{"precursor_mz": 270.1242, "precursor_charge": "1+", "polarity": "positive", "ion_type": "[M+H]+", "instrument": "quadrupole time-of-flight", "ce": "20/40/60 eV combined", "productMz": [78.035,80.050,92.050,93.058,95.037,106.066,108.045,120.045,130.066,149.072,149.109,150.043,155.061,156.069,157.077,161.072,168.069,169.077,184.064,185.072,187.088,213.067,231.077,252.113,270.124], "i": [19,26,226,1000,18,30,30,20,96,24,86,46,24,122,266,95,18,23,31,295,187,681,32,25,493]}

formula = C15H15N3O2
smiles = O=C(NC1CC1)c1ncccc1OCc1ccncc1
